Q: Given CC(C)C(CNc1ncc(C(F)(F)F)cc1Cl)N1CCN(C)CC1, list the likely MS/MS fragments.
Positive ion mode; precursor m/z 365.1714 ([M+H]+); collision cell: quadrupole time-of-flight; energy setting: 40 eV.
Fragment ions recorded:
209.0096=100 (C7H5ClF3N2+), 265.0719=16 (C11H13ClF3N2+), 101.1076=13 (C5H13N2+), 197.0095=10 (C6H5ClF3N2+), 113.1076=9 (C6H13N2+), 70.0652=5 (C4H8N+), 223.0246=5 (C8H7ClF3N2+), 155.1547=2 (C9H19N2+), 169.1704=2 (C10H21N2+)
